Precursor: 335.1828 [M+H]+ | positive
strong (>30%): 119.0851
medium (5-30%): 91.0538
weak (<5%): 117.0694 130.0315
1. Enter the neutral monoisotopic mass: 334.1753
2. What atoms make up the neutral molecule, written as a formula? C15H22N6O3
3. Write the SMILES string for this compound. c1cnc(OC2CCCN(C(=O)N3CCNC3=O)C2)c(N(C)C)n1
4. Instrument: Orbitrap ID-X
5. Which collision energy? NCE 60
